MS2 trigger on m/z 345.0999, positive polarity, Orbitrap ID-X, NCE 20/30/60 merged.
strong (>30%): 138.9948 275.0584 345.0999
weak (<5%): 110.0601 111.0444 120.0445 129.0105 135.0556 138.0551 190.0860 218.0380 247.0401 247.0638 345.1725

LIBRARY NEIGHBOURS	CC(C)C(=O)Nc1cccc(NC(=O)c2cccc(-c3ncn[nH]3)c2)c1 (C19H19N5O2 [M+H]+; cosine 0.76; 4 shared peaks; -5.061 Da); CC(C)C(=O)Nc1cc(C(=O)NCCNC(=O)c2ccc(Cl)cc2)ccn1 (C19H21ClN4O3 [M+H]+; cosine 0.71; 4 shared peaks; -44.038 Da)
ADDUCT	[M+H]+
FORMULA	C18H17ClN2O3
FRAGMENTS	275.0584 C14H12ClN2O2+; 138.9948 C7H4ClO+; 135.0556 C7H7N2O+
SMILES	N1C(=O)C(C)(C)COc2cc(NC(=O)c3cccc(Cl)c3)ccc21
